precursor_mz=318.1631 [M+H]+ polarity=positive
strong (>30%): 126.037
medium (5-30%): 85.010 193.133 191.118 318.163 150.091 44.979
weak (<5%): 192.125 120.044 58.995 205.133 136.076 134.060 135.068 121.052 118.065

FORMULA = C17H23N3OS
PRECURSOR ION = C17H24N3OS+
FRAGMENTS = 193.133 C11H17N2O+, 192.125 C11H16N2O+, 191.118 C11H15N2O+, 150.091 C9H12NO+, 126.037 C6H8NS+
SMILES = COc1ccccc1N1CCN(Cc2sc(C)nc2C)CC1
INSTRUMENT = Orbitrap ID-X, MSn scans merged into one pseudo-MS2
COLLISION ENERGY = stepped or merged NCE 20/30/40/60
